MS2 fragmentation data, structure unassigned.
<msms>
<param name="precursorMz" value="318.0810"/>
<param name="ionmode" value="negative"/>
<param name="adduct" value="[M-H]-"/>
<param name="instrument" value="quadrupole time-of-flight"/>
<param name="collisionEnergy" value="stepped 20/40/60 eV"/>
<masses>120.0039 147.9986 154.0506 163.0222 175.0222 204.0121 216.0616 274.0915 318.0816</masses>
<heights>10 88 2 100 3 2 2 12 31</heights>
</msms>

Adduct [M-H]- -> M = 318.0810 + 1.0073 = 319.0883 Da
Taking C16H17NO4S from the 57 candidates at 10 ppm (+1.4 ppm error, RDBE 9).
Identify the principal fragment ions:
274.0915 C15H16NO2S-, loss of carbon dioxide (CO2)
163.0222 C9H7OS-, loss of C7H9NO3
147.9986 C8H4OS-, loss of C8H12NO3
120.0039 C7H4S-, loss of C9H12NO4
Fragment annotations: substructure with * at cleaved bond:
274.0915 *C(CC1CC1)NC(=O)c1cc2ccc(OC)cc2s1
163.0222 *c1cc2ccc(OC)cc2s1
147.9986 *Oc1ccc2cc(*)sc2c1
The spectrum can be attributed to 3-cyclopropyl-2-[(6-methoxy-1-benzothiophen-2-yl)formamido]propanoic acid, C16H17NO4S, COc1ccc2cc(C(=O)NC(CC3CC3)C(=O)O)sc2c1.
